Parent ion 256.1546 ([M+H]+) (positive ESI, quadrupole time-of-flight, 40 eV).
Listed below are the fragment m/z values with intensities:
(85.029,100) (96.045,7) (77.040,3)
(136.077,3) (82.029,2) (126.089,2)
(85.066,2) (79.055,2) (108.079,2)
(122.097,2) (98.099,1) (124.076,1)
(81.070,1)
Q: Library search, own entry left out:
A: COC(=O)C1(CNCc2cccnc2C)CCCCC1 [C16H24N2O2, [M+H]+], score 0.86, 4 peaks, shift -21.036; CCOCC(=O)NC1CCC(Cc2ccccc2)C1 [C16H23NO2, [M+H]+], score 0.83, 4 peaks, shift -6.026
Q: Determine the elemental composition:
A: C13H21NO4
Q: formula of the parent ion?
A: C13H22NO4+
Q: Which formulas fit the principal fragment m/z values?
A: 96.045 C5H6NO+, 85.029 C4H5O2+, 77.040 C6H5+
Q: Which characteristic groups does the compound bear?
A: carboxylic acid, amide
Q: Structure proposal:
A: CCOC1CC1C(=O)N(CC(C)C(=O)O)C1CC1
